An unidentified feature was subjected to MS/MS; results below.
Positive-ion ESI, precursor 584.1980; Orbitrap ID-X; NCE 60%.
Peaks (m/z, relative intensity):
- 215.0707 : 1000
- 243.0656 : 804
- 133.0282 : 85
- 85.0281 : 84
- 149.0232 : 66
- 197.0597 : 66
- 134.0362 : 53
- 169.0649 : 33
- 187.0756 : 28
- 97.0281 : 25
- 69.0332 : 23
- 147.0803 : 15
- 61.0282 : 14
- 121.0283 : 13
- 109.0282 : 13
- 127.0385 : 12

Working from [M+NH4]+: M = 584.1980 - 18.0338 = 566.1642 Da.
Formula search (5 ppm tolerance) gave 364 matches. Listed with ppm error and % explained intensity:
C36H23FN2O4 0.0 ppm, 100%
C27H34O9S2 -0.4 ppm, 100%
C26H30O14 +1.1 ppm, 100%
Parsimony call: C26H30O14 (+1.1 ppm, RDBE 12) beats C27H34O9S2, which covers the fragments equally but needs more heteroatom kinds.
Proposed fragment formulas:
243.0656 C14H11O4+, loss of C12H23NO10
215.0707 C13H11O3+, loss of C13H23NO11
149.0232 C8H5O3+, loss of C18H29NO11
133.0282 C8H5O2+, loss of C18H29NO12
85.0281 C4H5O2+, loss of C22H29NO12
These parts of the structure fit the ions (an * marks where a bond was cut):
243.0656 *Oc1cc(O)cc(-c2cc3ccc(O*)cc3o2)c1
133.0282 *Oc1ccc2cc(*)oc2c1
Natural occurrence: Morus alba
Answer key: Mulberroside F (C26H30O14); SMILES OCC1OC(Oc2cc(O)cc(-c3cc4ccc(OC5OC(CO)C(O)C(O)C5O)cc4o3)c2)C(O)C(O)C1O
